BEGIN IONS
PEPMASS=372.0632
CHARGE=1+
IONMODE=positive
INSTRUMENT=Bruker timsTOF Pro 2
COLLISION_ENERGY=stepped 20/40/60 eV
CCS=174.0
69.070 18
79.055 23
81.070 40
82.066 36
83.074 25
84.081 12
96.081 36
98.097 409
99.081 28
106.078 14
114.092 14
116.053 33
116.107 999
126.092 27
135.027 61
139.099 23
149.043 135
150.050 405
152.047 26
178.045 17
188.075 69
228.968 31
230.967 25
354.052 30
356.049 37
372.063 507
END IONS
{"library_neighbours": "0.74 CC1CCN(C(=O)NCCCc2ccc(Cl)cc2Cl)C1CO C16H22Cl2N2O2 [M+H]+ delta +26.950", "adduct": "[M+H]+", "formula": "C16H22BrNO2S", "smiles": "Cc1cc(SCC(=O)N2CCC(C)C2CO)c(C)cc1Br"}
